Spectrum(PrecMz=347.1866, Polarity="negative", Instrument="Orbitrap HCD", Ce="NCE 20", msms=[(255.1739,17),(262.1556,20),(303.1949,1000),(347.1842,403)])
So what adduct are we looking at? [M-H]-. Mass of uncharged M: 348.1937. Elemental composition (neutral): C20H28O5. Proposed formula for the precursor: C20H27O5-. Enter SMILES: C(C(=O)C1=CCOC1=O)C1C(=C)CCC2C(C)(CO)C(O)CCC12C.
